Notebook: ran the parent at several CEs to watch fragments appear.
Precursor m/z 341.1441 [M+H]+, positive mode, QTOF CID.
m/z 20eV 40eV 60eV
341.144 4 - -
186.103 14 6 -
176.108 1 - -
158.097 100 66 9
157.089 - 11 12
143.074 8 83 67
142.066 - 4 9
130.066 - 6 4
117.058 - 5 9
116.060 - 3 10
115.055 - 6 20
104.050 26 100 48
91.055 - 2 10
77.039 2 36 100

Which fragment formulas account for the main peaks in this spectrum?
186.103 C11H12N3+, 77.039 C6H5+
Based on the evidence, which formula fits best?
C18H20N4OS
Proposed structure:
CC(C)(NC(=O)CCc1cccs1)c1cn(-c2ccccc2)nn1
Name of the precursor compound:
N-[2-(1-phenyl-1H-1,2,3-triazol-4-yl)propan-2-yl]-3-(thiophen-2-yl)propanamide
